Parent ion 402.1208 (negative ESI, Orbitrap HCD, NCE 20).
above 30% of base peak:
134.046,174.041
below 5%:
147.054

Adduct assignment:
[M-H]-
Exact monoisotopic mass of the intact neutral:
403.1281
Candidate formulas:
C21H17N5O4 (+0.1 ppm), C15H23Cl2N7O2 (-2.4 ppm), C19H22N3O5P (-4.0 ppm); 76 CHNOPSFCl formulas within 5 ppm
Provide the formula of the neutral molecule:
C21H17N5O4
Q: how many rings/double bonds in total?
16
SMILES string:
O=C(O)Cn1cnc2c(NC(=O)OC(c3ccccc3)c3ccccc3)ncnc21
